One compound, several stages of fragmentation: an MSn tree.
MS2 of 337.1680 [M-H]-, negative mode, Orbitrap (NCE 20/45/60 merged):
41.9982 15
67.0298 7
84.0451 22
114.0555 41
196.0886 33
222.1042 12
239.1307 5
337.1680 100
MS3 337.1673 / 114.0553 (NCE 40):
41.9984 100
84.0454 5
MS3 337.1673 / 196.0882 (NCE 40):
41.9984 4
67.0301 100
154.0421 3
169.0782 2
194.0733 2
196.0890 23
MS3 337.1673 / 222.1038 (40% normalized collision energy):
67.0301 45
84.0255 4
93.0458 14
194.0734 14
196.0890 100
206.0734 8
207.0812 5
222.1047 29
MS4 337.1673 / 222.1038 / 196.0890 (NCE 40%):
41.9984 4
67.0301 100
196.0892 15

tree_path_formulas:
C16H22FN4O3-, minus C11H14FN3O gives C5H8NO2-
{"formula": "C16H23FN4O3", "smiles": "CC(C)c1nc(N2CCN(C(=O)C3CCOC3)CC2)[nH]c(=O)c1F"}
